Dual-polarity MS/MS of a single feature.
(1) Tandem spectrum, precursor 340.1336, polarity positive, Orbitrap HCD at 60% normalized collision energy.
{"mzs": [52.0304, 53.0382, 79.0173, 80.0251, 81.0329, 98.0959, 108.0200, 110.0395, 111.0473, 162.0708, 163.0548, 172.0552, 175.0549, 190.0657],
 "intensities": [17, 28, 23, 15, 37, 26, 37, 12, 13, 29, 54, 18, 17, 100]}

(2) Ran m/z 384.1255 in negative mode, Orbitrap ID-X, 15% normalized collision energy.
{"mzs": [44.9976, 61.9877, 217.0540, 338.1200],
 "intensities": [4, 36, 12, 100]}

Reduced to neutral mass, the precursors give 339.1263 from 340.1336 as [M+H]+; 339.1273 from 384.1255 as [M+HCOO]-.
Q: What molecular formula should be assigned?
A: C20H18FNO3
Q: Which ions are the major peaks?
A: from the [M+H]+ precursor, 162.0708 C10H9FN+, 108.0200 C6H4O2+, 81.0329 C5H5O+, 79.0173 C5H3O+, 53.0382 C4H5+
Q: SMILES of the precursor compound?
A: Cc1ccc(OCc2ccc(C(=O)Nc3ccc(F)cc3)o2)cc1C
